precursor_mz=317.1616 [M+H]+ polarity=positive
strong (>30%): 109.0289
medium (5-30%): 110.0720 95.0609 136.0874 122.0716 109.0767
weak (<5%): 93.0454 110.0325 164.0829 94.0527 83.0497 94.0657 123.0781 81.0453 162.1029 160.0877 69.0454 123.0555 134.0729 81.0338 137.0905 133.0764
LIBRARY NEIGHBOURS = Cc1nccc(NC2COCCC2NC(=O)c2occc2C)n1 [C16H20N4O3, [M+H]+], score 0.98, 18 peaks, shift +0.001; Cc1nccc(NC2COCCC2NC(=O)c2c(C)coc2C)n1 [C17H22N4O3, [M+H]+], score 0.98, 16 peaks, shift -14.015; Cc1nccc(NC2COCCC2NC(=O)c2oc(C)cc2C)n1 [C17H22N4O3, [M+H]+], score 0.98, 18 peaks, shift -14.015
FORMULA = C16H20N4O3
FRAGMENTS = 164.0829 C8H10N3O+; 136.0874 C7H10N3+; 122.0716 C6H8N3+; 110.0720 C5H8N3+; 109.0289 C6H5O2+; 95.0609 C5H7N2+; 94.0527 C5H6N2+; 93.0454 C5H5N2+
SMILES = Cc1nccc(NC2COCCC2NC(=O)c2ccoc2C)n1
NAME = 2-methyl-N-[(3S,4S)-3-[(2-methylpyrimidin-4-yl)amino]oxan-4-yl]furan-3-carboxamide
INSTRUMENT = Bruker timsTOF Pro 2
COLLISION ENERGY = 60 eV
CCS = 177.7
